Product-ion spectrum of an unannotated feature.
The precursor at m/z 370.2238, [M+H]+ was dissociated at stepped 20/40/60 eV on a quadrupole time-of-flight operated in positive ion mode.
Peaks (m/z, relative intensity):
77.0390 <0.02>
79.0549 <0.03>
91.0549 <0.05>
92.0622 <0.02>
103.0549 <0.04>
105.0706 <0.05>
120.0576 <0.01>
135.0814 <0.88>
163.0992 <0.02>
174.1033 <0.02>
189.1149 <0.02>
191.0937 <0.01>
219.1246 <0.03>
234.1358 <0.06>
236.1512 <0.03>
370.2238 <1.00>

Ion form [M+H]+; neutral M computed as 370.2238 - 1.0073 = 369.2165.
Taking C20H27N5O2 from the 33 candidates at 10 ppm (+0.1 ppm error, RDBE 10).
Sub-formulas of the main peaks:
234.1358 C11H16N5O+, loss of C9H12O
219.1246 C11H15N4O+, loss of C9H13NO
135.0814 C9H11O+, loss of C11H17N5O
105.0706 C8H9+, loss of C12H19N5O2
103.0549 C8H7+, loss of C12H21N5O2
91.0549 C7H7+, loss of C13H21N5O2; benzyl/tropylium
79.0549 C6H7+, loss of C14H21N5O2
Cleavage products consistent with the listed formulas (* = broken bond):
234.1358 *NC1CCN(c2nc(C(N)=O)nc(C)c2C)C1
219.1246 *C1CCN(c2nc(C(N)=O)nc(C)c2C)C1
135.0814 *Cc1cc(OC)ccc1C
105.0706 *Cc1cc(*)ccc1C
Matched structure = 4-[(3R)-3-{[(5-methoxy-2-methylphenyl)methyl]amino}pyrrolidin-1-yl]-5,6-dimethylpyrimidine-2-carboxamide, C20H27N5O2, COc1ccc(C)c(CNC2CCN(c3nc(C(N)=O)nc(C)c3C)C2)c1
Configuration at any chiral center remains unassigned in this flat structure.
